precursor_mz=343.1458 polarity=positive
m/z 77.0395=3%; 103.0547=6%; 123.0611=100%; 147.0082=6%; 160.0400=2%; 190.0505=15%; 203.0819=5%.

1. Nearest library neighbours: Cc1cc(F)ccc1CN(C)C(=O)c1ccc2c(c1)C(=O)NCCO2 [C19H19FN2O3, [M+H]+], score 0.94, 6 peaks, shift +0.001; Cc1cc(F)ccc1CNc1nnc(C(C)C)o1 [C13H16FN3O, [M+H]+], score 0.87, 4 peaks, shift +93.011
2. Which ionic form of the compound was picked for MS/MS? [M+H]+
3. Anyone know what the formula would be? C19H19FN2O3
4. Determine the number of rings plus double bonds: 11
5. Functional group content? amide, lactam, benzene ring, aryl fluoride
6. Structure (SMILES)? O1CCNC(=O)c2cc(C(=O)N(C)Cc3cc(C)ccc3F)ccc21
7. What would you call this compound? N-[(2-fluoro-5-methylphenyl)methyl]-N-methyl-5-oxo-2,3,4,5-tetrahydro-1,4-benzoxazepine-7-carboxamide
8. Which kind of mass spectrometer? Bruker timsTOF Pro 2
9. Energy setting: 40 eV
10. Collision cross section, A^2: 181.8
